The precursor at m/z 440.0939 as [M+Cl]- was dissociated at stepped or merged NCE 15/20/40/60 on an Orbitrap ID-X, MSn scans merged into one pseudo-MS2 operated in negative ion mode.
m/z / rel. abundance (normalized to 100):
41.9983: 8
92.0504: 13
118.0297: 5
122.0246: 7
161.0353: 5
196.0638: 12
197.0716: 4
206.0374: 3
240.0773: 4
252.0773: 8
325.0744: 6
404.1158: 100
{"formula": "C23H20ClN3O2", "smiles": "O=C(NCC1(c2ccc(Cl)cc2)CC1)c1ccc(NC(=O)c2ccncc2)cc1"}
